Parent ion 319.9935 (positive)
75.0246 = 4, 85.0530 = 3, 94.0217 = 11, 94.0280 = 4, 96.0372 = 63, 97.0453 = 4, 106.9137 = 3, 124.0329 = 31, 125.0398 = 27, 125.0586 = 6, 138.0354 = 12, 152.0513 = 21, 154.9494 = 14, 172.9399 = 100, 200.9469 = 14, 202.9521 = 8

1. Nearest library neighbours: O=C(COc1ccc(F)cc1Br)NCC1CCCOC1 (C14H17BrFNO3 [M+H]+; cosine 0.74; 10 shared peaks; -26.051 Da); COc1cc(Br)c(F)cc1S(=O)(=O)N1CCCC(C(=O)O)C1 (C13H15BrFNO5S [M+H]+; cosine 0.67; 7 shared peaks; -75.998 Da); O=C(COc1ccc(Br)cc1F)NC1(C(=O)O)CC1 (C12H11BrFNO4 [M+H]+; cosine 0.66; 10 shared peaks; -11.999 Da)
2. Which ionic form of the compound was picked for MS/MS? [M+H]+
3. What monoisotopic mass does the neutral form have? 318.9855
4. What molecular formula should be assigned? C11H11BrFNO4
5. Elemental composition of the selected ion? C11H12BrFNO4+
6. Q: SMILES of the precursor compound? Fc1ccc(OCC(=O)NCCC(=O)O)c(Br)c1
7. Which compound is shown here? 3-[2-(2-bromo-4-fluorophenoxy)acetamido]propanoic acid
8. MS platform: Bruker timsTOF Pro 2
9. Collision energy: 60 eV
10. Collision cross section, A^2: 159.2
